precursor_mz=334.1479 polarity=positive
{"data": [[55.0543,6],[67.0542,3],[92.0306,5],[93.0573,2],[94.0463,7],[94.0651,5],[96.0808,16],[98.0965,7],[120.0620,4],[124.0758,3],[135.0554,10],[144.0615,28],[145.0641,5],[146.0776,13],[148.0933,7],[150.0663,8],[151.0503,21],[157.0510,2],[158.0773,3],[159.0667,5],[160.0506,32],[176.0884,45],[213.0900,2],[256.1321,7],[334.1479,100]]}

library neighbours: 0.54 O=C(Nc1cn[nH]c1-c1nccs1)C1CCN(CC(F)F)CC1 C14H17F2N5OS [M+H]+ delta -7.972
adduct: [M+H]+
formula: C16H17F2N5O
groups: tertiary amine, pyridine, piperidine, imidazole
smiles: FC(F)CN1CCC(c2nc(-c3ccn4cncc4c3)no2)CC1
instrument: Orbitrap ID-X
collision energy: stepped or merged NCE 20/45/60
